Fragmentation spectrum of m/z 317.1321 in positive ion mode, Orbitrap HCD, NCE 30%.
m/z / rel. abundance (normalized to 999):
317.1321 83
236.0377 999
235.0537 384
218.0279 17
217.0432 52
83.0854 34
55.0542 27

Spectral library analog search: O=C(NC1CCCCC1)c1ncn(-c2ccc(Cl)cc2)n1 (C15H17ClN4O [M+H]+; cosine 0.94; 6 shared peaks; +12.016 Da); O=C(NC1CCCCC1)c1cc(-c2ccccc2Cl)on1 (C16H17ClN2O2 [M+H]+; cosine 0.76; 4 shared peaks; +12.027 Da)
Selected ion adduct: [M+H]+
Molecular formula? C17H20N2O2S
What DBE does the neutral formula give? 9
What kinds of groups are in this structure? amide; methoxy; benzene ring; thiazole
Which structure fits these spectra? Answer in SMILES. COc1ccccc1-c1nc(C(=O)NC2CCCCC2)cs1
